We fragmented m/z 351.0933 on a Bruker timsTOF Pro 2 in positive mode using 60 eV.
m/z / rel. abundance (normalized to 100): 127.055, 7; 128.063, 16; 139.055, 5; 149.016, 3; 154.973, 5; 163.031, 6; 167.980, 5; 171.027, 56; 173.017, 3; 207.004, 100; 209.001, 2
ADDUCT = [M+H]+
FORMULA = C17H19ClN2O2S
SMILES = CNC(=O)C1CN(Cc2ccc(-c3cccc(Cl)c3)s2)CCO1
